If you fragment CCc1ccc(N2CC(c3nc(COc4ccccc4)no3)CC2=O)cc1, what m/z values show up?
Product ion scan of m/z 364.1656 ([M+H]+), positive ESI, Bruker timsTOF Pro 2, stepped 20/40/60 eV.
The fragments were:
+++ above 30% of base peak: 364.1653 [C21H22N3O3+] 231.0771 [C12H11N2O3+] 203.0823 [C11H11N2O2+] 188.1078 [C12H14NO+] 134.0971 [C9H12N+] | ++ 5-30%: 270.1241 [C15H16N3O2+] 216.1030 160.0765 [C10H10NO+] 149.0718 [C8H9N2O+] 132.0815 [C9H10N+] 132.0453 [C8H6NO+] 130.0657 [C9H8N+] 119.0733 [C8H9N+] 107.0502 [C7H7O+] 106.0660 [C7H8N+] 79.0548 [C6H7+] 77.0391 [C6H5+] | + below 5%: 186.0923 [C12H12NO+] 146.0607 [C9H8NO+]
